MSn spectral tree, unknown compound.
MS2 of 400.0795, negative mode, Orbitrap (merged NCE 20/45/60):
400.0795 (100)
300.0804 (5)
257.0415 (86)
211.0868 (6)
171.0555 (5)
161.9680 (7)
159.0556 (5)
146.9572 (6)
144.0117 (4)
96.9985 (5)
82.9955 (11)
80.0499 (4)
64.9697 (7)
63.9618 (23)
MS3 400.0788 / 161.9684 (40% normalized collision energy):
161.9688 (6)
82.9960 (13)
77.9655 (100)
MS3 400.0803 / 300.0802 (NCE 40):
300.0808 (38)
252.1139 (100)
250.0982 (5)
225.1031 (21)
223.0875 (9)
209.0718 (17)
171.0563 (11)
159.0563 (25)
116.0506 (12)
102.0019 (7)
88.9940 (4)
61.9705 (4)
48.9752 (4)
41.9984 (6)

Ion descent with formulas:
C19H18N3O3S2-, minus C15H14N2O gives C4H4NO2S2-
C19H18N3O3S2-, minus C4H4OS gives C15H14N3O2S-
- What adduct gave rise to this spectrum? [M-H]-
- Elemental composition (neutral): C19H19N3O3S2
- What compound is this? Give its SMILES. c12cc[nH]c1cc(C(=O)N1CC3CC1CC3NS(=O)(=O)c1cccs1)cc2
